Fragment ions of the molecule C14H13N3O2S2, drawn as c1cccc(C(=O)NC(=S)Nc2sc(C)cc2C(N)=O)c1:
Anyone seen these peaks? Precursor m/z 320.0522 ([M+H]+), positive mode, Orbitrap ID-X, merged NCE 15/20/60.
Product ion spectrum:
105.033 100 C7H5O+
303.026 61 C14H11N2O2S2+
95.049 24
181.973 9 C7H4NOS2+
140.016 4 C6H6NOS+
77.038 3 C6H5+
198.999 3 C7H7N2OS2+
53.038 2
